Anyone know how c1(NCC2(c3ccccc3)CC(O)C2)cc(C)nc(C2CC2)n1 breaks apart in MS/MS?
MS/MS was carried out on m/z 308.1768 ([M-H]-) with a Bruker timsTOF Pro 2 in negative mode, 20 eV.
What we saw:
mz[308.180]=188  mz[280.183]=59  mz[176.084]=57  mz[148.087]=796  mz[147.082]=999  mz[129.072]=234  mz[96.082]=49
